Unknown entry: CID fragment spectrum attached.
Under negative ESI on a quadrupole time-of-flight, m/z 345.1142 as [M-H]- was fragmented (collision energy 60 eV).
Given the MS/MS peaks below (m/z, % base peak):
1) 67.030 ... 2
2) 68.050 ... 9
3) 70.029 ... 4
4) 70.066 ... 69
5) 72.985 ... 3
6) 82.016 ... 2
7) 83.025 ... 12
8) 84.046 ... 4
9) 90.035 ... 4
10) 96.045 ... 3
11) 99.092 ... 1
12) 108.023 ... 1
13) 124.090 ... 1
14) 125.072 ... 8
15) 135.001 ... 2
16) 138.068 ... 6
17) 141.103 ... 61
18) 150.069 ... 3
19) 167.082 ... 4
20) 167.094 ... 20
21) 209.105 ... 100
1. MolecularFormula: C15H18N6O2S
2. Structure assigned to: 4-acetyl-N-[5-(pyridin-2-yl)-1,3,4-thiadiazol-2-yl]-1,4-diazepane-1-carboxamide
3. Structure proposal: O=C(C)N1CCCN(C(=O)Nc2nnc(-c3ccccn3)s2)CC1
